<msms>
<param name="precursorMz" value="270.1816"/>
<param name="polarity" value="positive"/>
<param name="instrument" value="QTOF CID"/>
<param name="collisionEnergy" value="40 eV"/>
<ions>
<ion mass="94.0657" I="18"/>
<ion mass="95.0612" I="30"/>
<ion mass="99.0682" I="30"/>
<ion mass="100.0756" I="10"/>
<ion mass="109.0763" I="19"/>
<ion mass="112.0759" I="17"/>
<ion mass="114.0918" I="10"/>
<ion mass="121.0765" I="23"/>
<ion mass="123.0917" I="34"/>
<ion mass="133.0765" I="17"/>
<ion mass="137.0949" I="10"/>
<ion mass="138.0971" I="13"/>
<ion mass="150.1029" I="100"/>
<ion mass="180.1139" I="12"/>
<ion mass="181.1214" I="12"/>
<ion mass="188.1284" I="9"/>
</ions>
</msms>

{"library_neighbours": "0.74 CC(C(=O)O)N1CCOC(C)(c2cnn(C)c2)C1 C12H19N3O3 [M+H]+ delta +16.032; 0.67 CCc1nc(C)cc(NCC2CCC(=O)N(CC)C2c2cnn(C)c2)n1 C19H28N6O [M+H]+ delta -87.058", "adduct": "[M+H]+", "formula": "C13H23N3O3", "precursor_ion": "C13H24N3O3+", "groups": "alcohol, methoxy, tertiary amine, morpholine, pyrazole", "smiles": "COCC(O)CN1CCOC(C)(c2cnn(C)c2)C1"}
